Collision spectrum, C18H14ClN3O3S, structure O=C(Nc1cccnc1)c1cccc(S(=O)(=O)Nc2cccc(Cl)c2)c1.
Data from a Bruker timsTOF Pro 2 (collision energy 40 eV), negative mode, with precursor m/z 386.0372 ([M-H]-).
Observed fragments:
0-5%: 119.026; 166.067; 202.044; 266.005; 322.076
5-30%: 189.974; 195.057; 386.039
30-100%: 126.012; 196.064
CCS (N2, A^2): 184.6
